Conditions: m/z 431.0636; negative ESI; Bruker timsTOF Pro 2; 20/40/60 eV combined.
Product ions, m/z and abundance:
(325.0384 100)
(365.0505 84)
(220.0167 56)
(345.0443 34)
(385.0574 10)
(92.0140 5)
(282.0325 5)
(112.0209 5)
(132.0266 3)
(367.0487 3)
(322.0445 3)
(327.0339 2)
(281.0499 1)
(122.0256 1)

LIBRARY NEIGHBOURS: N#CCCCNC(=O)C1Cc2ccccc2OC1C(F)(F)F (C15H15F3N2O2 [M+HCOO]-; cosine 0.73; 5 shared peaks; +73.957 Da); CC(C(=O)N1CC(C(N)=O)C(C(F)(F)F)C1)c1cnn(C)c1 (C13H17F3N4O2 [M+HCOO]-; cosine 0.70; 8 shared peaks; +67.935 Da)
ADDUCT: [M+HCOO]-
FORMULA: C17H14ClF3N2O3
SMILES: NC(=O)C1CN(C(=O)c2ccc(-c3ccccc3Cl)o2)CC1C(F)(F)F
